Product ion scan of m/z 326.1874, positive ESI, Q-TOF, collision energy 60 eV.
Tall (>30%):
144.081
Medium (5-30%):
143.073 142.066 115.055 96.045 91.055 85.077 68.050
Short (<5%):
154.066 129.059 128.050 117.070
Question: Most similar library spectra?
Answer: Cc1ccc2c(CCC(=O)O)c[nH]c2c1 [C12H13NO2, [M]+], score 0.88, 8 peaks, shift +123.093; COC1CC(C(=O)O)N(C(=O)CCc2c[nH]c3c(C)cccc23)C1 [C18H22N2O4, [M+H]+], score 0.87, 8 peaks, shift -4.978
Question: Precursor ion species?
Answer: [M+H]+
Question: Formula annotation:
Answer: C19H23N3O2
Question: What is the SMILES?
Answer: CCCc1nc(C)c(CNC(=O)Cc2c[nH]c3c(C)cccc23)o1
